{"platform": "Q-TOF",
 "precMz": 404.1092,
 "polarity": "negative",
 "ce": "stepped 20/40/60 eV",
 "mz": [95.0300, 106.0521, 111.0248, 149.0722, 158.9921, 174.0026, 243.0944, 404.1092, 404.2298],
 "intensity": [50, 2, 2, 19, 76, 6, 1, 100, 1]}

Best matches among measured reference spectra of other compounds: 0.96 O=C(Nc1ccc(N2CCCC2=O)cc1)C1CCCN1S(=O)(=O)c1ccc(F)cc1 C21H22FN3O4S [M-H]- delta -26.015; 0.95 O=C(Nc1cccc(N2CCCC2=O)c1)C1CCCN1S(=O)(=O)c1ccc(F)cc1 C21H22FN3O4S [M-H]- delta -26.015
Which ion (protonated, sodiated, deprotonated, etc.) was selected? [M-H]-
Formula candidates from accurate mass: C19H20FN3O4S (+1.5 ppm), C16H27ClF3NOS2 (-2.4 ppm), C30H15NO (+2.7 ppm), C16H19ClF3N5O2 (-3.6 ppm), C13H21Cl2N9O2 (-7.5 ppm); 164 CHNOPSFCl formulas within 10 ppm
Predicted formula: C19H20FN3O4S
Assigned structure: O=S(=O)(c1ccc(F)cc1)N1CCCC1C(=O)Nc1ccc(NC(C)=O)cc1
Give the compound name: N-(4-acetamidophenyl)-1-(4-fluorobenzenesulfonyl)pyrrolidine-2-carboxamide
